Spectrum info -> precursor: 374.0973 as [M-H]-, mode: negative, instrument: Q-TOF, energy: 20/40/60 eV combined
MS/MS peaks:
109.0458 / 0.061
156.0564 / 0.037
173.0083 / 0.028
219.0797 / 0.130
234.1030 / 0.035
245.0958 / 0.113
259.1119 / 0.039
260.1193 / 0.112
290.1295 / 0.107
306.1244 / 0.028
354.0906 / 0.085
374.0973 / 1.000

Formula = C18H18FN3O3S
Smiles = Cc1cccc(S(=O)(=O)Nc2ccc3[nH]c(C4CCCO4)nc3c2)c1F
